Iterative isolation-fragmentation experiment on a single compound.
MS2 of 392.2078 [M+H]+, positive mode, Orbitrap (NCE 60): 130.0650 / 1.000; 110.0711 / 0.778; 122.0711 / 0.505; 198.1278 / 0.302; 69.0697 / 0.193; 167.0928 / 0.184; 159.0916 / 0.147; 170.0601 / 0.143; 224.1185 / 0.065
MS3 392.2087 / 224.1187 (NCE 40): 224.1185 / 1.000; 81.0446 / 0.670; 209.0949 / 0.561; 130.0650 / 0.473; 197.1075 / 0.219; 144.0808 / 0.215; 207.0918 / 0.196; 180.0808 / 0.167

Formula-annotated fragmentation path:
C22H26N5O2+, minus C8H12N2O2 gives C14H14N3+
What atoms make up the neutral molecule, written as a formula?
C22H25N5O2
Can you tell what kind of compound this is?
Organoheterocyclic compounds > Indoles and derivatives > Pyrroloindoles
2D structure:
C=CC(C)(C)C12CC3C(=O)NC(Cc4cnc[nH]4)C(=O)N3C1Nc1ccccc12
Proper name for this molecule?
3,12-Dihydroroquefortine
Common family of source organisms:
Trichocomaceae
